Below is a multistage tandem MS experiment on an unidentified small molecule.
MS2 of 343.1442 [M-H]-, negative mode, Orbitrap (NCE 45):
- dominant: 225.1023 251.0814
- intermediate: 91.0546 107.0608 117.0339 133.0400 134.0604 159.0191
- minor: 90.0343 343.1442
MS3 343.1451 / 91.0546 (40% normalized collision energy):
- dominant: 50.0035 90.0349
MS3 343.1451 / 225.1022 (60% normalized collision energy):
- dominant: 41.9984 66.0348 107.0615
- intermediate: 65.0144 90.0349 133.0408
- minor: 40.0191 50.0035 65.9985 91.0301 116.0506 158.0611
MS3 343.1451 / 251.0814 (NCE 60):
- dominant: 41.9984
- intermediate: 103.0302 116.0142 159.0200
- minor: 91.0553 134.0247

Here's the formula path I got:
C22H19N2O2-, minus C15H12N2O2 gives C7H7-
C22H19N2O2-, minus C8H6O gives C14H13N2O-
C22H19N2O2-, minus C7H8 gives C15H11N2O2-
1. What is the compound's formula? C22H20N2O2
2. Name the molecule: N-(4-methylphenyl)-3-[(phenylacetyl)amino]benzamide
3. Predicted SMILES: Cc1ccc(NC(=O)c2cccc(NC(=O)Cc3ccccc3)c2)cc1
